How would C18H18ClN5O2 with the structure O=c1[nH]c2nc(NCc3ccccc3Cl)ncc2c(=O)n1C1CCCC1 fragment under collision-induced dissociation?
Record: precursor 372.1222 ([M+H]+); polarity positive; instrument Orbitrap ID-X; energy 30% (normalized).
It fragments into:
strong (>30%): 304.060 [C13H11ClN5O2+] 125.015 [C7H6Cl+]
medium (5-30%): 372.122 [C18H19ClN5O2+] 192.051 [C7H6N5O2+]
